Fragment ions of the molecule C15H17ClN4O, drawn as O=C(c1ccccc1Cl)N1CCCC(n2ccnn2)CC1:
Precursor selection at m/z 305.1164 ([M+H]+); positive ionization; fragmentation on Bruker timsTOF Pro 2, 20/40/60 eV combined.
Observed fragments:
75.024 3 C6H3+
111.000 32 C6H4Cl+
138.996 100 C7H4ClO+
236.084 52 C13H15ClNO+
